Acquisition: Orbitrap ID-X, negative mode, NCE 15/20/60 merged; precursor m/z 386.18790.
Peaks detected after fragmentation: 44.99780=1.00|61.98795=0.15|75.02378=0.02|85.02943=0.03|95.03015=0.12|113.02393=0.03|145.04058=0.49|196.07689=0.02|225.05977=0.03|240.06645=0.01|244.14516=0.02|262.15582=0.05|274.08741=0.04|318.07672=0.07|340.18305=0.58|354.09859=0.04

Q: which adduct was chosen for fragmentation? [M+HCOO]-
What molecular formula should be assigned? C20H24FN3O
Which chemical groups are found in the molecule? lactam, tertiary amine, aniline nitrogen, benzene ring, aryl fluoride
In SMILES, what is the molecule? CCN(CC)CCN1C(=O)c2ccccc2NC1c1cccc(F)c1
